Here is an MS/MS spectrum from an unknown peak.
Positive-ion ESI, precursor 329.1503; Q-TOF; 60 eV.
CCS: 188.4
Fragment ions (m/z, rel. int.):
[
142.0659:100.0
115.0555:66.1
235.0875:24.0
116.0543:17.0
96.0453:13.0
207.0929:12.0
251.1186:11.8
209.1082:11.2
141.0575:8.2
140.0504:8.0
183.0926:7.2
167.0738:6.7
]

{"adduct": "[M+H]+", "formula": "C18H20N2O4", "smiles": "COCc1cccc(C=Cc2nc(C)c(CCC(=O)O)c(=O)[nH]2)c1", "name": "3-(2-{2-[3-(methoxymethyl)phenyl]ethenyl}-4-methyl-6-oxo-1,6-dihydropyrimidin-5-yl)propanoic acid"}
